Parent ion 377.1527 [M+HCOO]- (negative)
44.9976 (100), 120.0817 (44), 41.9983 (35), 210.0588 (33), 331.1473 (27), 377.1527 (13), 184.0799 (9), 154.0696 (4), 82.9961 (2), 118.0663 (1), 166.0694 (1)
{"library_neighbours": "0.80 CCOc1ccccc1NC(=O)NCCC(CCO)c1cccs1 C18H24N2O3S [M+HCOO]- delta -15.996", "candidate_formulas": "C10H23ClF2N6O2 (+1.8 ppm), C15H28ClF3S (-2.2 ppm), C18H21FN2O3 (+2.6 ppm), C18H24N2O2S (-4.1 ppm); 27 CHNOPSFCl formulas within 5 ppm", "formula": "C18H24N2O2S", "precursor_ion": "C19H25N2O4S-", "fragments": "331.1473 C18H23N2O2S-, 210.0588 C10H12NO2S-, 184.0799 C9H14NOS-, 154.0696 C8H12NS-, 120.0817 C8H10N-, 41.9983 CNO-", "diagnostic_ions": "41.9983 = cyanate", "smiles": "Cc1ccc(NC(=O)NCCC(CCO)c2cccs2)cc1C", "instrument": "Orbitrap ID-X, MSn scans merged into one pseudo-MS2", "collision_energy": "NCE 15/20/40/60 merged"}
